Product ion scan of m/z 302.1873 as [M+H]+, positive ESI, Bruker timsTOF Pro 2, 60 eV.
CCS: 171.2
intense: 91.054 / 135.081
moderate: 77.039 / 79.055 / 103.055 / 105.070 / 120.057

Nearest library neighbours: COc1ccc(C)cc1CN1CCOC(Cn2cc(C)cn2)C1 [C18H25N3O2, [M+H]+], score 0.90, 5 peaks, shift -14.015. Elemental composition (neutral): C17H23N3O2. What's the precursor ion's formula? C17H24N3O2+. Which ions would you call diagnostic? 91.054 = benzyl/tropylium; 77.039 = phenyl. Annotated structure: COc1ccc(CN2CCC(c3nc(C)no3)CC2)c(C)c1.
